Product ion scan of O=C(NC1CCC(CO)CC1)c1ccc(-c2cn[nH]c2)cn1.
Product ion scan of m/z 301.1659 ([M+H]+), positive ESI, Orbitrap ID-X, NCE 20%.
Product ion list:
msms = [(95.085, 0.088), (171.066, 0.056), (189.077, 1.000), (190.061, 0.305), (283.155, 0.028), (301.166, 0.508)]
